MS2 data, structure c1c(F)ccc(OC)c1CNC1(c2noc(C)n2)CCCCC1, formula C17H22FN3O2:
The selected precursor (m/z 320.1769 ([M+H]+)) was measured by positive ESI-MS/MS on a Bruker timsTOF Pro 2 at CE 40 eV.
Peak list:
81.0710	44	C6H9+
83.0296	36	C5H4F+
109.0455	775	C7H6F+
111.0617	90	C7H8F+
123.0924	80
139.0561	999	C8H8FO+
236.1455	35	C14H19FNO+
CCS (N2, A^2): 172.8
